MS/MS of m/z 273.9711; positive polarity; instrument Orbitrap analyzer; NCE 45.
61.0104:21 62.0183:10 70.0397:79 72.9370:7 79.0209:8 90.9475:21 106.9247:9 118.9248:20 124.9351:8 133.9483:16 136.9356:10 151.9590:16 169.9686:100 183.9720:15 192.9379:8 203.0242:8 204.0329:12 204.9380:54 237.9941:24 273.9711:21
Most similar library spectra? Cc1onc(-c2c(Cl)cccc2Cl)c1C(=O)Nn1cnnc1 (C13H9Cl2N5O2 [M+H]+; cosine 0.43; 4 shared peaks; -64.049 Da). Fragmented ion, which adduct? [M+H]+. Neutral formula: C10H6Cl3N3. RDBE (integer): 8. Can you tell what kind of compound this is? Halobenzenes. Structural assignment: c1c(Cl)ccc(C(Cl)=Cn2cncn2)c1Cl. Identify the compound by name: Loreclezole.
